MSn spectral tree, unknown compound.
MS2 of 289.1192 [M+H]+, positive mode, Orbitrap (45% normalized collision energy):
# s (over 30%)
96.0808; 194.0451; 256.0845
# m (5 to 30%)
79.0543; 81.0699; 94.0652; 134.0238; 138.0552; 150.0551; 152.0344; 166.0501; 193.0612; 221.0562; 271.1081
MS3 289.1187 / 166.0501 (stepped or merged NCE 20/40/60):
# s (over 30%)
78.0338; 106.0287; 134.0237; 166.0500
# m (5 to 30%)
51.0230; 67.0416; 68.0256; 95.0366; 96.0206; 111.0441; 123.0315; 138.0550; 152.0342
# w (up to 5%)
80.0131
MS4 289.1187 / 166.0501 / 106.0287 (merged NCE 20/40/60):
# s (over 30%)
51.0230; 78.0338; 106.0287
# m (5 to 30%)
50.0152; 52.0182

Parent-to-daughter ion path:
C15H17N2O4+, minus C7H9NO gives C8H8NO3+, minus C2H4O2 gives C6H4NO+
formula	C15H16N2O4
class	Benzodiazepines / 1,4-benzodiazepines
np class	Alkaloids / Anthranilic acid alkaloids
smiles	CC=C1CC2C(=O)Nc3cc(O)c(OC)cc3C(=O)N2C1
name	Oxotomaymycin
